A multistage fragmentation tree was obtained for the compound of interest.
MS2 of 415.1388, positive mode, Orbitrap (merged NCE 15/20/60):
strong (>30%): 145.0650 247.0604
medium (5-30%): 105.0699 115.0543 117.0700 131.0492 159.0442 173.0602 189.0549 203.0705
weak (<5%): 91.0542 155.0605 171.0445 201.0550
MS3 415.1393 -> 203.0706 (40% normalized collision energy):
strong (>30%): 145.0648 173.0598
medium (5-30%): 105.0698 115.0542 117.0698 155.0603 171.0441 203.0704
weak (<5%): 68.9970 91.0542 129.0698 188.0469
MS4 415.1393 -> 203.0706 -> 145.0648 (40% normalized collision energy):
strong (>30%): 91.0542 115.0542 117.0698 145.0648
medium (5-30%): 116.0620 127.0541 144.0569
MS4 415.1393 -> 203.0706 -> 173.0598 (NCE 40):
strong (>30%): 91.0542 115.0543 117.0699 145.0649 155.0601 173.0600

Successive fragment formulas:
C22H23O8+ -(C10H12O5)-> C12H11O3+ -(C2H2O2)-> C10H9O+
C22H23O8+ -(C10H12O5)-> C12H11O3+ -(CH2O)-> C11H9O2+
- which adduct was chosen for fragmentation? [M+H]+
- Give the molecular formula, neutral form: C22H22O8
- Compound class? Lignans, neolignans and related compounds / Lignan lactones
- NP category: Shikimates and Phenylpropanoids / Lignans
- Molecule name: beta-Peltatin
- Propose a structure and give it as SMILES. COc1cc(C2c3cc4c(c(O)c3CC3COC(=O)C32)OCO4)cc(OC)c1OC
- Biological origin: Podophyllum peltatum, Sinopodophyllum hexandrum, Linum flavum, Linum capitatum, among others
